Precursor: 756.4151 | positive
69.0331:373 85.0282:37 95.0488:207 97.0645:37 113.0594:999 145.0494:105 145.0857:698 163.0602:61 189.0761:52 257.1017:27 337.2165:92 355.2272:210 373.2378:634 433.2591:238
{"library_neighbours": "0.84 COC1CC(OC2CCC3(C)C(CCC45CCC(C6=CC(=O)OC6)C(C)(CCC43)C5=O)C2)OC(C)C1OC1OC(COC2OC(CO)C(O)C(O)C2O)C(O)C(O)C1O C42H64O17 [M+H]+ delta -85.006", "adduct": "[M+NH4]+", "formula": "C38H58O14", "fragments": "433.2591 C25H37O6+, 373.2378 C23H33O4+, 145.0857 C7H13O3+, 113.0594 C6H9O2+, 69.0331 C4H5O+", "name": "Urechitoxin", "smiles": "COC1CC(OC2CCC3(C)C(CCC4C3CCC3(C)C(C5=CC(=O)OC5)C(OC(C)=O)CC43O)C2)OC(C)C1OC1OC(CO)C(O)C(O)C1O", "main_family": "Apocynaceae", "instrument": "Orbitrap ID-X", "collision_energy": "20% (normalized)"}
